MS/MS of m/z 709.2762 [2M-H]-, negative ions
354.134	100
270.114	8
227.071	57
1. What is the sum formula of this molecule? C20H21NO5
2. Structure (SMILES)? O=C(O)CC1CN(C(=O)c2ccc(COc3ccccc3)cc2)CCO1
3. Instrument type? Bruker timsTOF Pro 2
4. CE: 40 eV
5. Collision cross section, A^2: 258.3
